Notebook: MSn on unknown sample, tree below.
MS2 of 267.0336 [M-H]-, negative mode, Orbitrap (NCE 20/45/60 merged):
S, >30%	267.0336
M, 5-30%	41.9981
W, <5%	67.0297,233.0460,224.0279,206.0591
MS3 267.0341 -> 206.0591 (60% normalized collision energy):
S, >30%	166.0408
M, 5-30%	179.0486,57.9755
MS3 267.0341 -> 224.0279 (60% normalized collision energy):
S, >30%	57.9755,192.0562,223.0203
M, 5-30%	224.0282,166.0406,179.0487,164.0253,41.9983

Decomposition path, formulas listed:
C13H7N4OS- -(CHNO)-> C12H6N3S-
Chemical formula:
C13H8N4OS
Assigned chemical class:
Benzothiazoles
Molecular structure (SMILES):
O=C1Nc2ccc3ncsc3c2C1=Cc1cnc[nH]1
